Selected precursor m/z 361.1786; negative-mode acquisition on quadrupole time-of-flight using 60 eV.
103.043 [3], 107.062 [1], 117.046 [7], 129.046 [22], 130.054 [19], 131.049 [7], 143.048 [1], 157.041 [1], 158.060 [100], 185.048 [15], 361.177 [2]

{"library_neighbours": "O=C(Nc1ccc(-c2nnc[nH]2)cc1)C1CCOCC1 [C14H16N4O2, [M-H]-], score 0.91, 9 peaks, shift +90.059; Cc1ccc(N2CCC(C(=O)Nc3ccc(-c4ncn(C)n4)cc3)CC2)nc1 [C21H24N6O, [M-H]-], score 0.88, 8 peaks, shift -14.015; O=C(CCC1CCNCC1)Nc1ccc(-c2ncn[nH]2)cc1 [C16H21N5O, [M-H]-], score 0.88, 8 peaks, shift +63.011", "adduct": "[M-H]-", "formula": "C20H22N6O", "rdbe": "13", "smiles": "Cc1ccc(N2CCC(C(=O)Nc3ccc(-c4nnc[nH]4)cc3)CC2)nc1"}
